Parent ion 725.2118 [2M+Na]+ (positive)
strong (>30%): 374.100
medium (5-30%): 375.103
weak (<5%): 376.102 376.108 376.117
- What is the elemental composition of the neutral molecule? C18H19F2NO2S
- Best-matching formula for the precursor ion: C36H38F4N2NaO4S2+
- MS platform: Bruker timsTOF Pro 2
- Collision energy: 40 eV
- Collision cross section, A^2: 243.6
